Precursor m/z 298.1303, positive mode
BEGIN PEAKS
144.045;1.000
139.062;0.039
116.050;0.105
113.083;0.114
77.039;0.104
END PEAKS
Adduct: [M+H]+
Formula: C15H15N5O2
Fragments: 144.045 C9H6NO+, 139.062 C5H7N4O+, 116.050 C8H6N+, 113.083 C4H9N4+, 77.039 C6H5+
Smiles: N(C(=O)c1c(-c2ccccc2)noc1C)c1nnc(C)n1C
Name: N-(4,5-dimethyl-4H-1,2,4-triazol-3-yl)-5-methyl-3-phenyl-1,2-oxazole-4-carboxamide
Instrument: Bruker timsTOF Pro 2
Collision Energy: 40 eV
Ccs: 165.3
